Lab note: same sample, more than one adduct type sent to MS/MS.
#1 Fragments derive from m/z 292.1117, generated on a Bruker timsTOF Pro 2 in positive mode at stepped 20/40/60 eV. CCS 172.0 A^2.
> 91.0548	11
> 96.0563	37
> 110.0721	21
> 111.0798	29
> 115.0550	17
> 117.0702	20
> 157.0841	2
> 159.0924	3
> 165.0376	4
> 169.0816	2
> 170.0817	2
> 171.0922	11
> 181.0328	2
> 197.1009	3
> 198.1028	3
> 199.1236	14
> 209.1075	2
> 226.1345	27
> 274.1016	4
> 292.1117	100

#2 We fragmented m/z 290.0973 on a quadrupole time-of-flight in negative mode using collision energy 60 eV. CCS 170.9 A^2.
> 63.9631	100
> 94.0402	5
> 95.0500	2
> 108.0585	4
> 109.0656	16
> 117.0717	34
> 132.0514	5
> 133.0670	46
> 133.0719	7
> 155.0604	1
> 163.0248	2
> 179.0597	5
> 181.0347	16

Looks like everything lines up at 291.1044 from 292.1117 as [M+H]+, 291.1046 from 290.0973 as [M-H]- neutral.
FORMULA: C14H17N3O2S
FRAGMENTS: from the [M+H]+ precursor, 117.0702 C9H9+, 115.0550 C9H7+, 110.0721 C5H8N3+, 96.0563 C4H6N3+, 91.0548 C7H7+
SMILES: CCc1cc(NS(=O)(=O)c2ccc3c(c2)CCC3)[nH]n1
